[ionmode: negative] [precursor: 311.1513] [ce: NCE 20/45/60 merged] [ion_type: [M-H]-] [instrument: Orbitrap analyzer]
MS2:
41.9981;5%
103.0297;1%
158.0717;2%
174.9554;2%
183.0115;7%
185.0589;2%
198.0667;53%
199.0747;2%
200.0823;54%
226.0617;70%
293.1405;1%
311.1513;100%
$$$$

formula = C17H20N4O2
smiles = Cc1nc(-c2cccnc2)[nH]c(=O)c1CC(=O)NC(C)C1CC1
